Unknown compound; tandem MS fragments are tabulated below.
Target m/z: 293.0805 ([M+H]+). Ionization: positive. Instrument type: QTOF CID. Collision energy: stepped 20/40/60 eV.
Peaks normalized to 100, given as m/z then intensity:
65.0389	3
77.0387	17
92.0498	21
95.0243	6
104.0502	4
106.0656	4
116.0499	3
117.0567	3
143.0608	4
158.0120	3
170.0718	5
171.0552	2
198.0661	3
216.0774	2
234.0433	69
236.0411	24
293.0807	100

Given [M+H]+, one obtains M = 293.0805 - 1.0073 = 292.0732 Da.
Accurate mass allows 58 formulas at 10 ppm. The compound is C13H13ClN4O2 (+1.8 ppm, 9 rings plus double bonds).
Reading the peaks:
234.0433 C11H9ClN3O+, loss of C2H5NO
170.0718 C10H8N3+, loss of C3H6ClNO2
143.0608 C9H7N2+, loss of C4H7ClN2O2
95.0243 C4H3N2O+, loss of C9H11ClN2O
77.0387 C6H5+, loss of C7H9ClN4O2; phenyl
Pretty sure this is CNC(=O)CNc1cnn(-c2ccccc2)c(=O)c1Cl - formula checks out as C13H13ClN4O2.
